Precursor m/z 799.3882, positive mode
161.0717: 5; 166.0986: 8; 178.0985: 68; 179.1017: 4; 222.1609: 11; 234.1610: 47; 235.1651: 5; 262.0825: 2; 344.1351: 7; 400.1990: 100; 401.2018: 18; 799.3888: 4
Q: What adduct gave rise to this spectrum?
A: [2M+H]+
Q: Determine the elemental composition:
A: C20H25N5O4
Q: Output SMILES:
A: Cn1cc(C2C(CNC(=O)c3cncc(C(=O)O)c3)CC(=O)N2C(C)(C)C)cn1
Q: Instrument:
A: Bruker timsTOF Pro 2
Q: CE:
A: stepped 20/40/60 eV
Q: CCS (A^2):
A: 286.6
